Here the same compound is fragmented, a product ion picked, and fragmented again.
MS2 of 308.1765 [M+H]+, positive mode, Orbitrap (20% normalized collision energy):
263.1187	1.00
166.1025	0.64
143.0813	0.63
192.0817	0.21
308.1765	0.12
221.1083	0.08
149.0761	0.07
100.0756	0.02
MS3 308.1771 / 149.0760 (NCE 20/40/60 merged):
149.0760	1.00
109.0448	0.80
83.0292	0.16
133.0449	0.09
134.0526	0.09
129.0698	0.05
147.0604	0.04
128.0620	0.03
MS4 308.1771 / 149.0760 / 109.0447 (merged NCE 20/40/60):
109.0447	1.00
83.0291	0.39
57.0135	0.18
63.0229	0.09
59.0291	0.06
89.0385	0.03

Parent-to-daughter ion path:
C16H23FN3O2+, minus C6H13N3O2 gives C10H10F+, minus C3H4 gives C7H6F+
FORMULA: C16H22FN3O2
SMILES: N1(C(=O)NCCC(=O)N(C)C)CCCC1c1cccc(F)c1
